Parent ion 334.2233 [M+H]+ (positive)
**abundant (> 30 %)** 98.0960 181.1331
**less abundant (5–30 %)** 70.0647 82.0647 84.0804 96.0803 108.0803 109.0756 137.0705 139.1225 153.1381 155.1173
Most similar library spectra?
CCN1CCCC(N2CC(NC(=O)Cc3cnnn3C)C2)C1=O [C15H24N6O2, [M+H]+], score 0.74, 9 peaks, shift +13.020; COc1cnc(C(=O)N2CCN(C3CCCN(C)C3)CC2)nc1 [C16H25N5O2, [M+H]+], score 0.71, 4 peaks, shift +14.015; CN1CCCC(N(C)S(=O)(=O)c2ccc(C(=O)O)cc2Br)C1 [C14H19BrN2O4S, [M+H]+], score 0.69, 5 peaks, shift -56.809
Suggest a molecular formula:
C17H27N5O2
What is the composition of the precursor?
C17H28N5O2+
Annotated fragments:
181.1331 C10H17N2O+, 98.0960 C6H12N+, 96.0803 C6H10N+
Identify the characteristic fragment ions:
84.0804 = tetrahydropyridinium (piperidine type)
Double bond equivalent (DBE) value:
7
Please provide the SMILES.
CCN1CCCC(N2CC(NC(=O)Cc3cc(C)nn3C)C2)C1=O
MS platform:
Orbitrap ID-X
Collision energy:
45% (normalized)
